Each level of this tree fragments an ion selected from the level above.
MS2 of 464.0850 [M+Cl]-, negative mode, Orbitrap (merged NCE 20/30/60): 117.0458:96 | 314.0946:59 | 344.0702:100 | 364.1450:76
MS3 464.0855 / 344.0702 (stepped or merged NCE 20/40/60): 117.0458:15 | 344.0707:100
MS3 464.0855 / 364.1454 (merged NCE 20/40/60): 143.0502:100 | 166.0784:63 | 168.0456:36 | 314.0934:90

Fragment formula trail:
C21H20ClFN3O4S-, minus ClHO2S gives C21H19FN3O2-
1. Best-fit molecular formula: C21H20FN3O4S
2. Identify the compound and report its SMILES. CCOc1ccc2ccccc2c1C(=O)Nc1cc2c(cc1F)N(C)S(=O)(=O)N2C
